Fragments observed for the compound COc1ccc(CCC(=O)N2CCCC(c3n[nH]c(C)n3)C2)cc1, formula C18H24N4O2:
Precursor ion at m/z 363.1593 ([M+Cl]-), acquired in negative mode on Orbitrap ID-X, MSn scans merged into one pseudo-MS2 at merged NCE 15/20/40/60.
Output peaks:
30-100%:
165.1144 [C8H13N4-]
5-30%:
327.1818 [C18H23N4O2-] 96.0567 [C4H6N3-]
0-5%:
363.1573 163.0988 [C8H11N4-]
